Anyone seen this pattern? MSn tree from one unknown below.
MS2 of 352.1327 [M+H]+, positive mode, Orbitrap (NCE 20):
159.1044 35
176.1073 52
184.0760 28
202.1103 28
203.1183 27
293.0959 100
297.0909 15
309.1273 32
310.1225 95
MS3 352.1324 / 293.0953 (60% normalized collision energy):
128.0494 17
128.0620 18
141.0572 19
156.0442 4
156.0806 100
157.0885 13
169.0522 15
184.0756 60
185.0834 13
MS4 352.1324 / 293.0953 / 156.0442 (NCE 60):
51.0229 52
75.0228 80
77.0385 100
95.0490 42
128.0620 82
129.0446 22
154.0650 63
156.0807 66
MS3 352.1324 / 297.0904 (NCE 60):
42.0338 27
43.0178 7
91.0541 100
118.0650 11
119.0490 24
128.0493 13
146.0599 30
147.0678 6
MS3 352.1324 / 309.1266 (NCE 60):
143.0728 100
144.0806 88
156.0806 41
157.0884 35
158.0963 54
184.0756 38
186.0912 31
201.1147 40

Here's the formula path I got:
C16H22N3O4S+, minus C2H5NO gives C14H17N2O3S+
C16H22N3O4S+, minus C3H5N gives C13H17N2O4S+
C16H22N3O4S+, minus CHNO gives C15H21N2O3S+
FORMULA: C16H21N3O4S
SMILES: CCNS(=O)(=O)c1cc(-c2c(CC)noc2NC(C)=O)ccc1C
NAME: N-{3-ETHYL-4-[3-(ETHYLSULFAMOYL)-4-METHYLPHENYL]-1,2-OXAZOL-5-YL}ACETAMIDE
